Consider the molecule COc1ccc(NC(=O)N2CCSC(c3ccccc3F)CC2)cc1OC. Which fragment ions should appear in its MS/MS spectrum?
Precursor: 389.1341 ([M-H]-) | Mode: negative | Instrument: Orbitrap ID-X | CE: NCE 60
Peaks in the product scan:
> 30 %: 140.0093 [C7H5FS-] / 141.0172 [C7H6FS-] | 5–30 %: 58.9955 [C2H3S-] / 95.0296 [C6H4F-] / 114.0376 [C5H8NS-] / 121.0109 [C7H5S-] / 135.0266 [C8H7S-] / 149.0422 [C9H9S-] / 153.0172 [C8H6FS-] / 190.0687 [C11H12NS-] / 210.0748 [C11H13FNS-] | ≤ 5 %: 70.0656 [C4H8N-] / 73.0111 [C3H5S-] / 75.0236 [C6H3-] / 133.0107 [C8H5S-]
